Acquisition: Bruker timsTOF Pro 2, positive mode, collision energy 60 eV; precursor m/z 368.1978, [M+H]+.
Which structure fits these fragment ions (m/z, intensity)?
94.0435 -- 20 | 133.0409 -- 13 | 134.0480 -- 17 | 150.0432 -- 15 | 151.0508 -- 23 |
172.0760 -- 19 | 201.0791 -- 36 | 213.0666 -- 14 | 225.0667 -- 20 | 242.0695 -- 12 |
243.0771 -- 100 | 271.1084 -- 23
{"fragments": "271.1084 C15H15N2O3+, 243.0771 C13H11N2O3+, 225.0667 C13H9N2O2+, 201.0791 C12H11NO2+, 172.0760 C11H10NO+, 151.0508 C7H7N2O2+, 134.0480 C7H6N2O+, 94.0435 C6H6O+", "formula": "C21H25N3O3", "smiles": "CCOc1ccc(Oc2cc(CNC(=O)N3CCC4CC4C3)ccn2)cc1"}
